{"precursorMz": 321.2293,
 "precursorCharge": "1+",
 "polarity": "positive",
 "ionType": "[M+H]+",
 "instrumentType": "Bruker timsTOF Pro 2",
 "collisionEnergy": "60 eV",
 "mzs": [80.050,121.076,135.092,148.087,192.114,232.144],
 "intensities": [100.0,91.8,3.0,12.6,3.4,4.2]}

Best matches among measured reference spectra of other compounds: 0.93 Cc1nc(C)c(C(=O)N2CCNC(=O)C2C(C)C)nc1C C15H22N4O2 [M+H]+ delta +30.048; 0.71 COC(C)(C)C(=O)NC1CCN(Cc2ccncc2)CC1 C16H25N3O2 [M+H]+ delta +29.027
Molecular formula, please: C17H28N4O2
Exercise: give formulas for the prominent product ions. 148.087 C8H10N3+, 121.076 C7H9N2+, 80.050 C5H6N+
From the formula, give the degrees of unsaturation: 6
Compound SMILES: Cc1nc(C)c(C(=O)N2CCN(CC(C)(C)O)C(C)C2)nc1C
